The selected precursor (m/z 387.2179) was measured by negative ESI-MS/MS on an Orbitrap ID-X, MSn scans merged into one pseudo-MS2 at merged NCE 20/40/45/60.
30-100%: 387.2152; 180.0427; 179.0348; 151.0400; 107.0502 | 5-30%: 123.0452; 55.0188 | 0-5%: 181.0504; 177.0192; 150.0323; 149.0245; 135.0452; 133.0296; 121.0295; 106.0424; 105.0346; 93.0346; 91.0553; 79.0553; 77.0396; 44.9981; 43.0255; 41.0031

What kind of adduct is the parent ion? [M-H]-
Mass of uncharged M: 388.2250
Deduce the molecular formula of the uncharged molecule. C23H32O5
Which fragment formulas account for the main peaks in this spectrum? 180.0427 C9H8O4-; 179.0348 C9H7O4-; 151.0400 C8H7O3-; 149.0245 C8H5O3-; 123.0452 C7H7O2-; 107.0502 C7H7O-; 106.0424 C7H6O-; 55.0188 C3H3O-
Assigned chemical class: Organooxygen compounds / Carbonyl compounds
Structure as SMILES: CC1CCC2C(=CCC(O)C2(C)C)C1(C)Cc1c(O)cc(CO)c(C=O)c1O
What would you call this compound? Myrothecisin D
